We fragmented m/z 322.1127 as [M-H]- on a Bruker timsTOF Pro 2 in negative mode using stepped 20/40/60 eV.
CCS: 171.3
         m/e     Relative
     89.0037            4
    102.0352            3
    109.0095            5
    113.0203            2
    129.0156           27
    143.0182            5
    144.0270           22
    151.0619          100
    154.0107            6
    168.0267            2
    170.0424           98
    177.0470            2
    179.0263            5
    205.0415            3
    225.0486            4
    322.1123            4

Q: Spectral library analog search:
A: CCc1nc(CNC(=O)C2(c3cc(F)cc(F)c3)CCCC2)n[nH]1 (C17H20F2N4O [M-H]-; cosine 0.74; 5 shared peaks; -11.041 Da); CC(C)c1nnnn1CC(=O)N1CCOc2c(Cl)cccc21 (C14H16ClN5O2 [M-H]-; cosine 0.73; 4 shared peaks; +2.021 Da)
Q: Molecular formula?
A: C14H15F2N5O2
Q: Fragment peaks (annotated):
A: 170.0424 C8H6F2NO-, 151.0619 C6H7N4O-, 129.0156 C6H3F2O-
Q: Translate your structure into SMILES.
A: CC(C)c1nnnn1CC(=O)N1CCOc2c(F)ccc(F)c21
